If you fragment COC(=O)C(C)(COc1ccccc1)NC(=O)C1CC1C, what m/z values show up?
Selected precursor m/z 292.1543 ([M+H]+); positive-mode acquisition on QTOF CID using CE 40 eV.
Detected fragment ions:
30-100%: 150.0923 [C9H12NO+] 83.0494 [C5H7O+]
5-30%: 138.0921 [C8H12NO+] 133.0654 [C9H9O+] 116.0710 [C5H10NO2+] 110.0968 [C7H12N+] 105.0706 [C8H9+] 84.0445 [C4H6NO+]
CCS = 170.3
